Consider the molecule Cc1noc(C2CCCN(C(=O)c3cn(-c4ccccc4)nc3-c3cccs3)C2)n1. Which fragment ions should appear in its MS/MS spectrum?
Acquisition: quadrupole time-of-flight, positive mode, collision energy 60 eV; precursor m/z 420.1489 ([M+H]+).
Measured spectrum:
77.0393 33
104.0501 57
116.0499 9
122.0065 20
150.0012 27
197.0424 46
225.0483 10
253.0435 100
Collision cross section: 201.6
